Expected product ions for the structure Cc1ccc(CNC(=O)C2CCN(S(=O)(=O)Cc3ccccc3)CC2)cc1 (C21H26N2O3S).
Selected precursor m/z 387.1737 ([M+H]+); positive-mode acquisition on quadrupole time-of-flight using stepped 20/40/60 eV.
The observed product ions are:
[80.050, 2] = C5H6N+
[82.066, 5] = C5H8N+
[91.055, 100] = C7H7+
[105.070, 27] = C8H9+
[112.022, 32] = C5H6NS+
[112.076, 2] = C6H10NO+
[195.117, 3]
[202.123, 11] = C13H16NO+
[231.150, 7] = C14H19N2O+
[261.106, 24] = C14H17N2OS+
[279.117, 5] = C14H19N2O2S+
[323.212, 22]
Ion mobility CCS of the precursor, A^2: 192.8
